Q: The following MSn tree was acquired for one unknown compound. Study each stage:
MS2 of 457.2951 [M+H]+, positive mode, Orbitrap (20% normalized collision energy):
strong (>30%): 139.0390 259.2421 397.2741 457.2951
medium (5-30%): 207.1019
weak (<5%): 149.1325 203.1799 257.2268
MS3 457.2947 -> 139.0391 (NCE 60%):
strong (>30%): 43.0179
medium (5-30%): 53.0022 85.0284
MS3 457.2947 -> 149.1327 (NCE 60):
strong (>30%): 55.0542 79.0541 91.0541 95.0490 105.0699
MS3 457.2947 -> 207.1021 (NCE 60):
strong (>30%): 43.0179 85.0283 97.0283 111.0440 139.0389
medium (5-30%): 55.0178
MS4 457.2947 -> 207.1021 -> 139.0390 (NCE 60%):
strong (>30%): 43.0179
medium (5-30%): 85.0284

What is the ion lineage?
C28H41O5+ -(C21H34O2)-> C7H7O3+
C28H41O5+ -(C17H24O5)-> C11H17+
C28H41O5+ -(C16H26O2)-> C12H15O3+ -(C5H8)-> C7H7O3+
FORMULA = C28H40O5
SMILES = C12(C)CCC3C(C)(C)C(OC(C)=O)CCC3(C)C1CCC1(C)Oc3oc(C)cc(=O)c3CC12
NAME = Chevalone C
REPORTED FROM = Aspergillus chevalieri
